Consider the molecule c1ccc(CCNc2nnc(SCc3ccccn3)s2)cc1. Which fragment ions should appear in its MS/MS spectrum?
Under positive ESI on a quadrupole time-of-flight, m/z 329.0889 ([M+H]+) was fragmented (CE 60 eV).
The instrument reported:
> 77.0385 : 14
> 79.0541 : 14
> 80.0495 : 34
> 93.0575 : 25
> 103.0545 : 13
> 105.0701 : 52
> 122.0061 : 22
> 124.0219 : 100
CCS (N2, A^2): 177.3
